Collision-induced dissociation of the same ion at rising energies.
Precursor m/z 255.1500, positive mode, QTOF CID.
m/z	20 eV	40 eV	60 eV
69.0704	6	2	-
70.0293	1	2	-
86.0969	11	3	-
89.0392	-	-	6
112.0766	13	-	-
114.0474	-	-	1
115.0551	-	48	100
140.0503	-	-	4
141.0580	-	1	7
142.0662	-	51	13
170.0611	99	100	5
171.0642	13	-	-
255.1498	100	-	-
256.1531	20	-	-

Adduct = [M+H]+
Formula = C16H18N2O
Smiles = CCC1CN(C(=O)c2c[nH]cc2-c2ccccc2)C1
